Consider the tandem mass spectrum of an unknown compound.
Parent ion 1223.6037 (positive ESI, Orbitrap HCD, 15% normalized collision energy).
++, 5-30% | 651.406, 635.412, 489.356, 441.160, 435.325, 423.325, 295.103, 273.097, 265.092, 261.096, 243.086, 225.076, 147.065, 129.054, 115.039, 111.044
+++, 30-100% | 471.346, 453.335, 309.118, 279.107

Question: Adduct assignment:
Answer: [M+H]+
Question: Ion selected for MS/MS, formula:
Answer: C58H95O27+
Question: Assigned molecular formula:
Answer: C58H94O27
Question: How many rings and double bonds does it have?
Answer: 12
Question: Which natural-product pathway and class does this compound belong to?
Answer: Terpenoids > Triterpenoids > Oleanane triterpenoids
Question: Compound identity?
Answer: Polygalasaponin V
Question: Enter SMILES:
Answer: C12CC=C3C4CC(C)(C)CCC4(C(=O)OC4OC(CO)C(O)C(O)C4OC4OC(C)C(OC5OCC(O)C(O)C5O)C(OC5OCC(O)(CO)C5O)C4O)CCC3(C)C1(C)CCC1C(C)(CO)C(OC3OC(CO)C(O)C(O)C3O)C(O)CC12C
Question: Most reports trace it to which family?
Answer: Polygalaceae
